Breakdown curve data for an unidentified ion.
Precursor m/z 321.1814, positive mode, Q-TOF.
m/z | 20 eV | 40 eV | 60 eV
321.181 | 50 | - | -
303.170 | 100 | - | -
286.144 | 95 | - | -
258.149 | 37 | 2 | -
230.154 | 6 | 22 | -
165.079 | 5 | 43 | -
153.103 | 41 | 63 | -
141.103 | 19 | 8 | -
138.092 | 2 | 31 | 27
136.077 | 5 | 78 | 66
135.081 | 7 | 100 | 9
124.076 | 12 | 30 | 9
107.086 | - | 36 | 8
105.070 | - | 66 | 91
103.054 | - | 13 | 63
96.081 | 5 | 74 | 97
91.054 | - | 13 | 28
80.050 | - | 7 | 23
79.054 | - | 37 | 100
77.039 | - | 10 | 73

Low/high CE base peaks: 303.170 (C17H23N2O3+) / 79.054 (C6H7+).
Which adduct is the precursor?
[M+H]+
Determine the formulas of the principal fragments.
303.170 C17H23N2O3+; 286.144 C17H20NO3+; 258.149 C16H20NO2+; 230.154 C15H20NO+; 165.079 C9H11NO2+; 153.103 C8H13N2O+; 141.103 C7H13N2O+; 138.092 C8H12NO+
Neutral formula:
C17H24N2O4
Top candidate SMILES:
C1CCC(O)(CC(N)=O)CN1C(=O)COc1ccc(CC)cc1
